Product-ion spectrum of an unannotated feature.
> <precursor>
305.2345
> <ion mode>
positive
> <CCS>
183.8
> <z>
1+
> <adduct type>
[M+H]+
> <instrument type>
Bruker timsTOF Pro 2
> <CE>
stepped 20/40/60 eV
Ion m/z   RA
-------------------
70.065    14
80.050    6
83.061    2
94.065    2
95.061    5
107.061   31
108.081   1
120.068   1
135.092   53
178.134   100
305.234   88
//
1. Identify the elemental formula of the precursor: C17H29N4O+
2. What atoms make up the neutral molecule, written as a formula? C17H28N4O
3. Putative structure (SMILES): Cc1n[nH]cc1C1CCN(CC(=O)N2CCCCC2C)CC1
